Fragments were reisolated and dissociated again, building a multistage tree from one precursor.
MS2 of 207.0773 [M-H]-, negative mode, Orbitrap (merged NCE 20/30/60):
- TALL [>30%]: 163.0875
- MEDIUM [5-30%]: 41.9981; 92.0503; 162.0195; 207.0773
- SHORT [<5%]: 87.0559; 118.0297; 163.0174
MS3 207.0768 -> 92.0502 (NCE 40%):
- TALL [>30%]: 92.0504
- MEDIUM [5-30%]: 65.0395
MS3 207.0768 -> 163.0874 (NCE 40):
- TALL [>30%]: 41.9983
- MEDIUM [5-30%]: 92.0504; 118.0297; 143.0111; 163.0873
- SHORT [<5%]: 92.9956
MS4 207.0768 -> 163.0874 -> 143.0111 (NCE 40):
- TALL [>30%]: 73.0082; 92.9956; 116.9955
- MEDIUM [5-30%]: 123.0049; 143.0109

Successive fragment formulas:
C10H11N2O3- -(C4H5NO3)-> C6H6N-
C10H11N2O3- -(CO2)-> C9H11N2O-
FORMULA	C10H12N2O3
NAME	3-[(dimethylcarbamoyl)amino]benzoic acid
SMILES	CN(C)C(=O)Nc1cccc(C(=O)O)c1
